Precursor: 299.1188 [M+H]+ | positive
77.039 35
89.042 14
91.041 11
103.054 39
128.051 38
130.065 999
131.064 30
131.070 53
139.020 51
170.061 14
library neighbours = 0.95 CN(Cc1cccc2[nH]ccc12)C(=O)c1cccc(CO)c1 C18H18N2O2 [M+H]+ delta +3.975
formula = C17H15FN2O2
fragments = 139.020 C7H4FO2+; 130.065 C9H8N+; 128.051 C6H7FNO+; 77.039 C6H5+
groups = amide; phenol; benzene ring; indole; aryl fluoride
name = 5-fluoro-2-hydroxy-N-[(1H-indol-4-yl)methyl]-N-methylbenzamide
smiles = CN(Cc1cccc2[nH]ccc12)C(=O)c1cc(F)ccc1O
instrument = Bruker timsTOF Pro 2
collision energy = stepped 20/40/60 eV
ccs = 242.3
